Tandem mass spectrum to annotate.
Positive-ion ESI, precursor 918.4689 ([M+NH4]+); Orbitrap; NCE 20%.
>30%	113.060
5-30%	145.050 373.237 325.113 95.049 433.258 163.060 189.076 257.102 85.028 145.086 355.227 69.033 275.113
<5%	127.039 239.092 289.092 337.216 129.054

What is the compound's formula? C44H68O19
Identify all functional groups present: ester; lactone; alcohol; methoxy; glycoside; steroid-type tetracycle
Predicted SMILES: COC1CC(OC2CCC3(C)C(CCC4C3CCC3(C)C(C5=CC(=O)OC5)C(OC(C)=O)CC43O)C2)OC(C)C1OC1OC(COC2OC(CO)C(O)C(O)C2O)C(O)C(O)C1O
